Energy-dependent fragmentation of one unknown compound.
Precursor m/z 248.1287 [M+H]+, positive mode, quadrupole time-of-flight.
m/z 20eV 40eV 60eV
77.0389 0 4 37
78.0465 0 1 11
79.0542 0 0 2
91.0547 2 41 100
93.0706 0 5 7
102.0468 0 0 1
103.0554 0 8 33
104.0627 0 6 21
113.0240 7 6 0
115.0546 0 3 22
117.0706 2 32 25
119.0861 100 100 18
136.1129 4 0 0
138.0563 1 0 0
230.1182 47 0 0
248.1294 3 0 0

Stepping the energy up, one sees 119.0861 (C9H11+) lose its lead to 91.0547 (C7H7+).
FRAGMENTS	230.1182 C14H16NO2+, 119.0861 C9H11+, 117.0706 C9H9+, 115.0546 C9H7+, 104.0627 C8H8+, 103.0554 C8H7+, 91.0547 C7H7+, 78.0465 C6H6+
FORMULA	C14H17NO3
SMILES	Cc1ccc(CCNC(=O)C2CC2C(=O)O)cc1
NAME	2-{[2-(4-methylphenyl)ethyl]carbamoyl}cyclopropane-1-carboxylic acid
